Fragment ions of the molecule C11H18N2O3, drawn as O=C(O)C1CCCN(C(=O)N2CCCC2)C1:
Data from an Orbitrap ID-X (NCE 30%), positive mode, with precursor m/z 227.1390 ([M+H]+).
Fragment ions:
55.054 10 C4H7+
72.081 2 C4H10N+
84.081 14 C5H10N+
98.060 100 C5H8NO+
112.076 16 C6H10NO+
128.071 4 C6H10NO2+
209.129 14 C11H17N2O2+
227.139 7 C11H19N2O3+
